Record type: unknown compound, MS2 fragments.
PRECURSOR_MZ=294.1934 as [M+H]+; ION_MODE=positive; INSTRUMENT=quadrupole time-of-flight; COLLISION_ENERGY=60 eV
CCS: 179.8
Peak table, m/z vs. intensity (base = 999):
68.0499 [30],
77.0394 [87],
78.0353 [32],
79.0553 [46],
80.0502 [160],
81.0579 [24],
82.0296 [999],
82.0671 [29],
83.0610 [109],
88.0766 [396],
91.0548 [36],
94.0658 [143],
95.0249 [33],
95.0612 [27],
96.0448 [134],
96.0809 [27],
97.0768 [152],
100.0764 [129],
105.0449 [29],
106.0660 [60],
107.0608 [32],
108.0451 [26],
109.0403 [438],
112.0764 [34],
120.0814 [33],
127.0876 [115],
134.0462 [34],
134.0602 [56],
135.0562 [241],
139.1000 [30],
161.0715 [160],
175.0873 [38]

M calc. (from [M+H]+): 294.1934 - 1.0073 = 293.1861 Da
10 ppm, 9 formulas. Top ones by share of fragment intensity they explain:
C11H24FN5O3 -0.7 ppm, 29%
C14H23N5O2 +3.2 ppm, 99%
C9H24ClN9 +6.2 ppm, 33%
C9H21F2N9 -9.1 ppm, 29%
The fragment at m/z 82.0296 argues against C9H24ClN9, since only C14H23N5O2 gives a fit, namely C4H4NO+.
Fragments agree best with C14H23N5O2, which has 6 rings plus double bonds and a +3.2 ppm error.
Explained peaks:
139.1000 C6H11N4+, loss of C8H13NO2
120.0814 C8H10N+, loss of C6H14N4O2
112.0764 C6H10NO+, loss of C8H14N4O
106.0660 C7H8N+, loss of C7H16N4O2
94.0658 C6H8N+, loss of C8H16N4O2
88.0766 C4H10NO+, loss of C10H14N4O
82.0296 C4H4NO+, loss of C10H20N4O
80.0502 C5H6N+, loss of C9H18N4O2
78.0353 C5H4N+, loss of C9H20N4O2
Structural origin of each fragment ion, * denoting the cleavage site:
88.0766 *CN(C)CCO
82.0296 *Cc1coc(*)n1
Structure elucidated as CN(CCO)Cc1cn(Cc2coc(C(C)(C)C)n2)nn1; its formula is C14H23N5O2.
